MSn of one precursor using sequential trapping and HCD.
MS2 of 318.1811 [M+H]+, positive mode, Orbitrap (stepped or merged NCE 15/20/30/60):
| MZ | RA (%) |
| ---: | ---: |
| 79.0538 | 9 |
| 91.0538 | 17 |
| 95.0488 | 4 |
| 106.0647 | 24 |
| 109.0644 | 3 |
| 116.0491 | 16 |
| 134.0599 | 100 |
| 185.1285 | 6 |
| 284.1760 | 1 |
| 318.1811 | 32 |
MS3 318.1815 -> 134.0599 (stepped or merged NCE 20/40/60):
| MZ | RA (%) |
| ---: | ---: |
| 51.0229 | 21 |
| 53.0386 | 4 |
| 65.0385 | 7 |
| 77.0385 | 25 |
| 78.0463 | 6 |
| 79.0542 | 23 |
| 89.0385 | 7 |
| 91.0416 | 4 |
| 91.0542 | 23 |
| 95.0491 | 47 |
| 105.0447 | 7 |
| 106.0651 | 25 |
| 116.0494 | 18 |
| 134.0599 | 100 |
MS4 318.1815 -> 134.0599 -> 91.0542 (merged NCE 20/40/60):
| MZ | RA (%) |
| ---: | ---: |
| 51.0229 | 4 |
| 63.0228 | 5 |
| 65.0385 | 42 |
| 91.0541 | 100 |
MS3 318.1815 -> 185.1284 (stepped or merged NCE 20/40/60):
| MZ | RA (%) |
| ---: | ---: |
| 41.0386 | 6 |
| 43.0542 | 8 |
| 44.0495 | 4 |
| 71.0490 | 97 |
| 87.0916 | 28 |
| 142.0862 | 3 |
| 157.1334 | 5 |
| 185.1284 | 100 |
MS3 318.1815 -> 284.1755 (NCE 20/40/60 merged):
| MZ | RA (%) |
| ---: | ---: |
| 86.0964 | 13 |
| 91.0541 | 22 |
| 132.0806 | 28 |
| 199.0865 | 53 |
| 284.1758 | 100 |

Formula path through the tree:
C17H24N3O3+ -(C9H16N2O2)-> C8H8NO+ -(CHNO)-> C7H7+
C17H24N3O3+ -(C8H7NO)-> C9H17N2O2+
C17H24N3O3+ -(H2O2)-> C17H22N3O+
Formula: C17H23N3O3
Smiles: CNc1ccccc1C(=O)N1CCN(C(=O)C2CCCO2)CC1
